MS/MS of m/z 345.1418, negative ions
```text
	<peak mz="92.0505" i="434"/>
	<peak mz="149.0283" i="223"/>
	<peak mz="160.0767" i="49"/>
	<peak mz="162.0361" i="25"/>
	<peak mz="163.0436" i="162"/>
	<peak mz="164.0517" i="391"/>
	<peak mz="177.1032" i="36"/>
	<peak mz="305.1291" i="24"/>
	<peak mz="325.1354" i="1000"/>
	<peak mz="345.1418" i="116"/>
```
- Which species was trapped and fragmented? [M-H]-
- Formula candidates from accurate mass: C19H20F2N2O2 (-0.6 ppm), C10H22F3N6O2P (-0.9 ppm), C10H23FN4O8 (-2.6 ppm), C14H20F6N2O (+3.2 ppm), C12H26O11 (+4.5 ppm); 33 CHNOPSFCl formulas within 5 ppm
- Elemental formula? C19H20F2N2O2
- What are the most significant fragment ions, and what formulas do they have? 325.1354 C19H18FN2O2-, 164.0517 C9H7FNO-, 163.0436 C9H6FNO-, 149.0283 C8H4FNO-, 92.0505 C6H6N-
- Which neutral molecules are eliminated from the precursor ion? FH (hydrogen fluoride) to 325.1354
- Which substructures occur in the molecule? amide; benzene ring; aryl fluoride
- Predicted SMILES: CC(C(=O)NC(C)(C)C(=O)Nc1ccccc1)c1c(F)cccc1F
- What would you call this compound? 2-(2,6-difluorophenyl)-N-[1-methyl-1-(phenylcarbamoyl)ethyl]propanamide
- Instrument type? Orbitrap ID-X, MSn scans merged into one pseudo-MS2
- Collision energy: merged NCE 15/20/40/60
